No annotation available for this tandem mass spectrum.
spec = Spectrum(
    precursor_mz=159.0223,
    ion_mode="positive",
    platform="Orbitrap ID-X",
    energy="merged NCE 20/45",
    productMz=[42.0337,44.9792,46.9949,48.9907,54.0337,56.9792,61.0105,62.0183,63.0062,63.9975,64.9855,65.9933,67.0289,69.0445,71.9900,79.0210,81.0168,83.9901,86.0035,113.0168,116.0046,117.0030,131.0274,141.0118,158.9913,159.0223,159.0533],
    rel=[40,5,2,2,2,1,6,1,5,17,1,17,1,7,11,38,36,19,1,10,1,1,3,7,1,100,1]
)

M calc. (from [M+H]+): 159.0223 - 1.0073 = 158.0150 Da
With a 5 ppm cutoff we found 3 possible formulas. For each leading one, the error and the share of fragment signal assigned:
C5H6N2O2S +0.2 ppm, 73%
C4H8ClFO3 +2.7 ppm, 7%
C3H8FO4P +3.8 ppm, 0%
C4H8ClFO3 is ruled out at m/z 83.9901, a fragment that C5H6N2O2S explains as C3H2NS+.
On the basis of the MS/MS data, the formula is C5H6N2O2S (+0.2 ppm; 4 rings and double bonds).
Fragment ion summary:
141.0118 C5H5N2OS+, loss of water (H2O)
131.0274 C4H7N2OS+, loss of carbon monoxide (CO)
113.0168 C4H5N2S+, loss of formic acid (or H2O + CO) (CH2O2)
83.9901 C3H2NS+, loss of C2H5NO2
Verdict: C(=O)(O)c1csc(NC)n1 (formula C5H6N2O2S).
